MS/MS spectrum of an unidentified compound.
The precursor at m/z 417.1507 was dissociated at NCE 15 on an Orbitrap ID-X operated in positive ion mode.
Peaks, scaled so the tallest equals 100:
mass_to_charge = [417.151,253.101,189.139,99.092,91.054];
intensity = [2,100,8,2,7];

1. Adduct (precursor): [M+H]+
2. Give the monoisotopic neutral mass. 416.1431
3. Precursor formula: C19H22FN6O2S+
4. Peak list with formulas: 253.101 C12H17N2O2S+, 91.054 C7H7+
5. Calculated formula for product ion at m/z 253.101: C12H17N2O2S+
6. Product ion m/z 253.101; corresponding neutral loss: C7H5FN4
7. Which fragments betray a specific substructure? 91.054 = benzyl/tropylium
8. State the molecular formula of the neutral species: C19H21FN6O2S
9. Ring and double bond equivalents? 12
10. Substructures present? tertiary amine, sulfonamide, benzene ring, piperazine, aryl fluoride
11. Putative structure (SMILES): O=S(=O)(Cc1ccccc1)N1CCN(Cc2nnnn2-c2cccc(F)c2)CC1
